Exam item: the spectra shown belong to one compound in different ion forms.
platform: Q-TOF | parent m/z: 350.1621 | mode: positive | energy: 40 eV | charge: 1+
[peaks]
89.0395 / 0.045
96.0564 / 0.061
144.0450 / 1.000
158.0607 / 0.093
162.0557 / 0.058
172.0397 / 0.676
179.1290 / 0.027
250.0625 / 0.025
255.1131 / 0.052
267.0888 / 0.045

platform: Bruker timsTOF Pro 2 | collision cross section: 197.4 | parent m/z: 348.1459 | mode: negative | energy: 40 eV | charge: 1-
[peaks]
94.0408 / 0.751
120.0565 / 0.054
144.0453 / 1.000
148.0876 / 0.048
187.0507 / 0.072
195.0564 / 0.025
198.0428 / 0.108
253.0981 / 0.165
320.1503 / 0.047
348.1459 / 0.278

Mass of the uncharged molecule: 349.1548 from 350.1621 as [M+H]+, 349.1532 from 348.1459 as [M-H]-.
formula: C19H19N5O2
fragments: from the [M+H]+ precursor, 255.1131 C15H15N2O2+, 172.0397 C10H6NO2+, 144.0450 C9H6NO+, 96.0564 C4H6N3+
smiles: O=C(c1cc2ccccc2c(=O)[nH]1)N1CCC(Nc2cccnn2)CC1
